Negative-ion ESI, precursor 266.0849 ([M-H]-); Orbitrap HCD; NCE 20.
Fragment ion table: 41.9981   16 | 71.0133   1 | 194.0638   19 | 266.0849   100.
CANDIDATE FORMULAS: C8H18ClN5OS (+0.4 ppm), C10H15F2NO5 (+1.3 ppm), C13H17NO3S (-2.8 ppm); 7 CHNOPSFCl formulas within 5 ppm
FORMULA: C13H17NO3S
FRAGMENTS: 194.0638 C10H12NOS-; 41.9981 CNO-
SMILES: O=C(O)CCNC(=O)c1cc2c(s1)CCCCC2
